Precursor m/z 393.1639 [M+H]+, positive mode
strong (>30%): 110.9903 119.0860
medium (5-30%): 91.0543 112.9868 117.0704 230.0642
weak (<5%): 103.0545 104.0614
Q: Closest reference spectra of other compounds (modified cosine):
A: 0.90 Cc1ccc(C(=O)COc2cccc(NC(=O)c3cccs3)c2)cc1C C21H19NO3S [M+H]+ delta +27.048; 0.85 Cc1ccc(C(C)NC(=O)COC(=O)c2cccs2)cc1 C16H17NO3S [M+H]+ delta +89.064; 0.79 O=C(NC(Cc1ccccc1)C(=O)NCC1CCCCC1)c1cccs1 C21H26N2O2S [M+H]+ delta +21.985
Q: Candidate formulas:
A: C10H23F3N8O3S (+0.1 ppm), C23H24N2O2S (+2.0 ppm), C14H25ClN6O5 (-2.2 ppm), C11H25FN4O10 (+2.9 ppm), C14H25ClF4N4O2 (-9.2 ppm); 131 CHNOPSFCl formulas within 10 ppm
Q: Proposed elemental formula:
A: C23H24N2O2S
Q: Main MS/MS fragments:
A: 230.0642 C13H12NOS+, 119.0860 C9H11+, 117.0704 C9H9+, 110.9903 C5H3OS+, 91.0543 C7H7+
Q: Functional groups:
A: amide; benzene ring; thiophene
Q: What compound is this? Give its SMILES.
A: Cc1cccc(C(C)NC(=O)C(Cc2ccccc2)NC(=O)c2cccs2)c1
Q: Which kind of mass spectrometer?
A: Bruker timsTOF Pro 2
Q: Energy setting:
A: 40 eV
Q: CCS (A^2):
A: 197.9
